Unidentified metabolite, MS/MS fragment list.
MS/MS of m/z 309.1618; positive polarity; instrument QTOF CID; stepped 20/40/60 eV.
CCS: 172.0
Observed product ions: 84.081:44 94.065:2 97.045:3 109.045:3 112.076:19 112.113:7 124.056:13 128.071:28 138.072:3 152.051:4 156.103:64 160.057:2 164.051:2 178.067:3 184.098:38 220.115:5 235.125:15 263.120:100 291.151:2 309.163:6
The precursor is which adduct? [M+H]+. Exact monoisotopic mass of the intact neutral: 308.1536. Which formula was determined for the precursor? C16H22FN2O3+. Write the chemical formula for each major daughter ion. 263.120 C14H16FN2O2+; 184.098 C9H14NO3+; 156.103 C8H14NO2+; 128.071 C6H10NO2+; 84.081 C5H10N+. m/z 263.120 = C14H16FN2O2+. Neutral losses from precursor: C2H6O (ethanol) to 263.120. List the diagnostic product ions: 84.081 = tetrahydropyridinium (piperidine type). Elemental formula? C16H21FN2O3. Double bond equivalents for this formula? 7. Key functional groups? amide; carbamate; benzene ring; piperidine; aryl fluoride. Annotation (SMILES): CCOC(=O)N1CCCC(C(=O)Nc2ccc(C)c(F)c2)C1. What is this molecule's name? ethyl 3-[(3-fluoro-4-methylphenyl)carbamoyl]piperidine-1-carboxylate.
